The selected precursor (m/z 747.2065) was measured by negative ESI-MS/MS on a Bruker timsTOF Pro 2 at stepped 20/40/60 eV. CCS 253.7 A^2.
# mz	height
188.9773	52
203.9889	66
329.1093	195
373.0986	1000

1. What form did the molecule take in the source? [2M-H]-
2. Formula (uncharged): C16H23ClN2O4S
3. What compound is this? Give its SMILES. CCN(CC(=O)O)C1CCN(S(=O)(=O)c2cccc(Cl)c2C)CC1
